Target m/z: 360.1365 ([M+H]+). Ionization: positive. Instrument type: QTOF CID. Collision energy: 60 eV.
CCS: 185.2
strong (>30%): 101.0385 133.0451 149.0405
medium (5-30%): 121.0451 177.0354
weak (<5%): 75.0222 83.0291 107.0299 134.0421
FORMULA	C18H18FN3O4
GROUPS	amide; methoxy; benzene ring; pyrrolidine; aryl fluoride
SMILES	C1(c2nnc(C)o2)CC(OC)CN1C(=O)C1=Cc2cc(F)ccc2OC1
NAME	2-[(2R,4R)-1-(6-fluoro-2H-chromene-3-carbonyl)-4-methoxypyrrolidin-2-yl]-5-methyl-1,3,4-oxadiazole
